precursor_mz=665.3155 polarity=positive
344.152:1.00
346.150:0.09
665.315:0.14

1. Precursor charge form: [2M+Na]+
2. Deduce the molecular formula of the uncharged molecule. C15H23N5OS
3. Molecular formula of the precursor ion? C30H46N10NaO2S2+
4. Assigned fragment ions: 344.152 C15H23N5NaOS+
5. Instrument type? Bruker timsTOF Pro 2
6. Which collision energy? 20/40/60 eV combined
7. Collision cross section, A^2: 259.7
